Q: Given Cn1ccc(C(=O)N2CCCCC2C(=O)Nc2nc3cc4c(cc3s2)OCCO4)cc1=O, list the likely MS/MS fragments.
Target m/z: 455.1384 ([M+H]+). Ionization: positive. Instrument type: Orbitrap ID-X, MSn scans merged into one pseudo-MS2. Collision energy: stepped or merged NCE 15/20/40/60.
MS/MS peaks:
strong (>30%): 80.0494 [C5H6N+] 136.0392 [C7H6NO2+] 219.1130 [C12H15N2O2+] 247.1079 [C13H15N2O3+]
medium (5-30%): 42.0339 [C2H4N+] 67.0178 [C4H3O+] 96.0443 [C5H6NO+] 108.0443 [C6H6NO+] 126.0548 177.0659 [C9H9N2O2+]
weak (<5%): 53.0386 [C4H5+] 67.0542 [C5H7+]
